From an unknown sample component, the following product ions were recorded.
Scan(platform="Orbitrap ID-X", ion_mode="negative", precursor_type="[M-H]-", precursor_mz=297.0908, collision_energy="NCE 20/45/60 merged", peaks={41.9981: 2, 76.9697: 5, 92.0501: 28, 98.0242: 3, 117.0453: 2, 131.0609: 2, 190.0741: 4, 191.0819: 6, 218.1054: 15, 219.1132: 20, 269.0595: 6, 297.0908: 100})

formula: C13H18N2O4S
groups: amide; alcohol; aniline nitrogen; sulfonamide; benzene ring
smiles: CS(=O)(=O)Nc1ccc(C(=O)NCC2(O)CCC2)cc1
